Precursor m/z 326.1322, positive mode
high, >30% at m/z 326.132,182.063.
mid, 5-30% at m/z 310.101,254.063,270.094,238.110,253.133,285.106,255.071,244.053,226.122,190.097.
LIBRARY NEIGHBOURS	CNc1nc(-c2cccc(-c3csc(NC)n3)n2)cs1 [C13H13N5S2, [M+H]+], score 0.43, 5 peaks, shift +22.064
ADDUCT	[M+H]+
CANDIDATE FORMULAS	C12H18F3N3O4 (-0.1 ppm), C18H19N3OS (+0.1 ppm), C13H22F2NO4P (-1.6 ppm); 23 CHNOPSFCl formulas within 5 ppm
FORMULA	C18H19N3OS
FRAGMENTS	310.101 C17H16N3OS+
RDBE	11
SMILES	Cc1c(-c2sc(NC)nc2-c2ccccc2)ncc(C)c1OC
INSTRUMENT	Orbitrap ID-X
COLLISION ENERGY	NCE 45%
